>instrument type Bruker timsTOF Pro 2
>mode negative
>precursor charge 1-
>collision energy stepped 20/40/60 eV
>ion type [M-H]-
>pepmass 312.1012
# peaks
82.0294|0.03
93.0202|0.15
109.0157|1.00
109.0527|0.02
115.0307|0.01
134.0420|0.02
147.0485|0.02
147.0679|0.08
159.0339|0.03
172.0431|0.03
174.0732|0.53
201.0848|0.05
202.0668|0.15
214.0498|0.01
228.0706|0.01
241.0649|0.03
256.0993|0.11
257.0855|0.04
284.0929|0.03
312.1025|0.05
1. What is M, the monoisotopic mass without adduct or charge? 313.1087
2. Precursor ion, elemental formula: C14H11FN7O-
3. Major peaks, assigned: 172.0431 C10H5FN2-; 109.0157 C3HN4O-; 93.0202 C3HN4-
4. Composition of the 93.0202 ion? C3HN4-
5. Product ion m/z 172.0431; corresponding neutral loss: C4H6N5O
6. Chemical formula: C14H12FN7O
7. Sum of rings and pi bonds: 12
8. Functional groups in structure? amide, benzene ring, aryl fluoride
9. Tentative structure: O=C(Nc1nnc[nH]1)c1nnn(-c2ccc(F)cc2)c1C1CC1
